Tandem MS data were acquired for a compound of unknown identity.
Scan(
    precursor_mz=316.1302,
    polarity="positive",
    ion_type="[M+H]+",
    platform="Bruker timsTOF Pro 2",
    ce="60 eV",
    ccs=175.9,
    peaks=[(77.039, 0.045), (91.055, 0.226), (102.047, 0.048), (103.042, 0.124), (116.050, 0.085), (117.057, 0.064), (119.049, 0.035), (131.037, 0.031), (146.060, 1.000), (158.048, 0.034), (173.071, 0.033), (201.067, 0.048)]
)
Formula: C16H17N3O4
Groups: carboxylic acid, amide, methoxy, benzene ring, pyrazole
Smiles: c1cc(-c2cc(C(=O)N(CC(=O)O)C3CC3)[nH]n2)ccc1OC
